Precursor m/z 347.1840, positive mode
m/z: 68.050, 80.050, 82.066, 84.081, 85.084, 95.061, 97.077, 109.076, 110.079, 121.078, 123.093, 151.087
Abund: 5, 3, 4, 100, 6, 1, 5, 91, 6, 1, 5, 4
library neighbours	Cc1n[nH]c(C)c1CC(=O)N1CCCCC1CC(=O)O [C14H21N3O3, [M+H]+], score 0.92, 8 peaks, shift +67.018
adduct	[M+H]+
formula	C16H22N6O3
precursor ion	C16H23N6O3+
diagnostic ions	84.081 = tetrahydropyridinium (piperidine type)
smiles	C(CC(=O)N1CCCC(n2cc(C(=O)O)nn2)C1)c1cn(C)nc1C
name	1-{1-[3-(1,3-dimethyl-1H-pyrazol-4-yl)propanoyl]piperidin-3-yl}-1H-1,2,3-triazole-4-carboxylic acid
instrument	Bruker timsTOF Pro 2
collision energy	60 eV
